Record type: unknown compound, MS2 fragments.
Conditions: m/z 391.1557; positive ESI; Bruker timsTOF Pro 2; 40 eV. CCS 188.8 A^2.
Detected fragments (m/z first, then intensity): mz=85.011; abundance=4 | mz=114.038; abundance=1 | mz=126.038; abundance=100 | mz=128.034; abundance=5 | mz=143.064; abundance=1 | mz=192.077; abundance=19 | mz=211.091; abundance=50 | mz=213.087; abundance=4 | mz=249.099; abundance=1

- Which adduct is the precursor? [M+H]+
- Best-fit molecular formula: C17H22N6O3S
- Substance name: 4-(1,3-dimethyl-2,6-dioxo-2,3,6,7-tetrahydro-1H-purin-7-yl)-N-[2-(2-methyl-1,3-thiazol-4-yl)ethyl]butanamide
- Structure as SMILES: Cc1nc(CCNC(=O)CCCn2cnc3c2c(=O)n(C)c(=O)n3C)cs1
